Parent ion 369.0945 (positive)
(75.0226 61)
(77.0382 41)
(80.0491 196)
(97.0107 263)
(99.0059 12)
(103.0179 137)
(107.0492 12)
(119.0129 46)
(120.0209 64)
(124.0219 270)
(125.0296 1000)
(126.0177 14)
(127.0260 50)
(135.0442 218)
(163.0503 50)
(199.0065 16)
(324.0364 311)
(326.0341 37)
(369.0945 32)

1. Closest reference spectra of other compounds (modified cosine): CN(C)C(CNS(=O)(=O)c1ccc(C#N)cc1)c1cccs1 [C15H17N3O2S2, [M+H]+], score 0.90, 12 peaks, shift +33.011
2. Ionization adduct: [M+H]+
3. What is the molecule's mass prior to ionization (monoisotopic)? 368.0864
4. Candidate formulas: C16H20N2O4S2 (+2.1 ppm), C12H17F5O7 (-6.0 ppm), C27H12O2 (+9.5 ppm), C13H22ClFN4OS2 (-9.6 ppm); 153 CHNOPSFCl formulas within 10 ppm
5. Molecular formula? C16H20N2O4S2
6. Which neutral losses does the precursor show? C2H7N (dimethylamine or ethylamine) to 324.0364
7. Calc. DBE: 8
8. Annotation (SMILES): N(CC(c1cccs1)N(C)C)S(=O)(=O)c1ccc(C(=O)OC)cc1
9. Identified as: methyl 4-{[2-(dimethylamino)-2-(thiophen-2-yl)ethyl]sulfamoyl}benzoate
10. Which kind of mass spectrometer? Bruker timsTOF Pro 2
11. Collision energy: 20/40/60 eV combined
12. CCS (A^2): 186.8
